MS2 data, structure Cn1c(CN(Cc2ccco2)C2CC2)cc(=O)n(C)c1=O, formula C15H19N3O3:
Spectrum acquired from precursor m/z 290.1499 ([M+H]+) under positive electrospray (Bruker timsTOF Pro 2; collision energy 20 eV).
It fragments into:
81.0338	100	C5H5O+
108.0448	17	C6H6NO+
136.0761	7	C8H10NO+
137.0835	7	C8H11NO+
150.0919	23	C9H12NO+
222.1242	11	C11H16N3O2+
272.1391	8	C15H18N3O2+
290.1505	92	C15H20N3O3+
CCS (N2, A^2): 162.1
